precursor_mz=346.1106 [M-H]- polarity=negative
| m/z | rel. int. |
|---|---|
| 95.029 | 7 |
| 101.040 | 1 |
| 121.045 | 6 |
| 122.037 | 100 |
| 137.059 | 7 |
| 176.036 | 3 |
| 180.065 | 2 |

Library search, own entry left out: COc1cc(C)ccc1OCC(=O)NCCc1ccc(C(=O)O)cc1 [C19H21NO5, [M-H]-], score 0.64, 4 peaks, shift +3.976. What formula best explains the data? C18H18FNO5. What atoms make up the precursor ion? C18H17FNO5-. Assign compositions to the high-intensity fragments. 137.059 C8H9O2-; 122.037 C7H6O2-; 121.045 C8H6F-; 95.029 C6H4F-. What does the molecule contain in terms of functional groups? carboxylic acid, amide, methoxy, benzene ring, aryl fluoride. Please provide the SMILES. COc1cc(OC)cc(C(=O)NC(CC(=O)O)c2ccc(F)cc2)c1. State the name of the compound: 3-[(3,5-dimethoxyphenyl)formamido]-3-(4-fluorophenyl)propanoic acid. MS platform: Bruker timsTOF Pro 2. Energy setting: 60 eV. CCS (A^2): 186.3.
